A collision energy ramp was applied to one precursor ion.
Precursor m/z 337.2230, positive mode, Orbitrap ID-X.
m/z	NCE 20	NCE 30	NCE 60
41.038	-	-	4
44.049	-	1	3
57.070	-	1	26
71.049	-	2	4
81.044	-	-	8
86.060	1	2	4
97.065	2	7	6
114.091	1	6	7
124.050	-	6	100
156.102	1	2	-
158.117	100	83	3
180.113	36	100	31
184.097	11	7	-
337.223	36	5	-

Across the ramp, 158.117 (C8H16NO2+) is the base peak at the low end and 124.050 (C5H6N3O+) at the high end.
Adduct: [M+H]+
Fragments: 184.097 C9H14NO3+; 180.113 C9H14N3O+; 158.117 C8H16NO2+; 124.050 C5H6N3O+; 57.070 C4H9+
Formula: C17H28N4O3
Smiles: CCCCn1ncc(NC(=O)N2CCOCC2C2CCCO2)c1C
